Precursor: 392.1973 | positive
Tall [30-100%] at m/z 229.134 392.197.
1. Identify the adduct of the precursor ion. [M+H]+
2. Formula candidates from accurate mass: C23H25N3O3 (+1.1 ppm), C15H26F5N3O3 (+1.5 ppm), C23H28ClF2N (+5.6 ppm), C21H24F3N3O (+7.4 ppm), C20H27ClFN5 (-9.9 ppm); 80 CHNOPSFCl formulas within 10 ppm
3. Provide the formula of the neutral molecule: C23H25N3O3
4. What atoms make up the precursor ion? C23H26N3O3+
5. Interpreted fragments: 229.134 C14H17N2O+
6. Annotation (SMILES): N#Cc1cccc(OCCN2CCCCC2C(=O)Nc2ccc3c(c2)CCO3)c1
7. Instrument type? Bruker timsTOF Pro 2
8. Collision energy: 20 eV
9. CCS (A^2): 201.4
